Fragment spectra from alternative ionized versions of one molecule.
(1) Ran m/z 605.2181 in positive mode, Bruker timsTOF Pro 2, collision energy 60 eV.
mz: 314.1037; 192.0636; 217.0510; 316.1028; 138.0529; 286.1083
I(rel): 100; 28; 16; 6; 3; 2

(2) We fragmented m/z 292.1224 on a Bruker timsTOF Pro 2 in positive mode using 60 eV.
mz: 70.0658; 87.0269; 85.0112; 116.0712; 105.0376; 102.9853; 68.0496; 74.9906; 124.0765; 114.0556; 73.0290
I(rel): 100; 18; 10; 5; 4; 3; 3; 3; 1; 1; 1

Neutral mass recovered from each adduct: 291.1144 from 605.2181 as [2M+Na]+, 291.1151 from 292.1224 as [M+H]+.
{"formula": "C12H21NO5S", "fragments": "from the [M+H]+ precursor, 116.0712 C5H10NO2+, 105.0376 C4H9OS+, 87.0269 C4H7S+, 85.0112 C4H5S+, 70.0658 C4H8N+", "smiles": "CC(C)CS(=O)(=O)CCC(=O)N1CCCC1C(=O)O"}
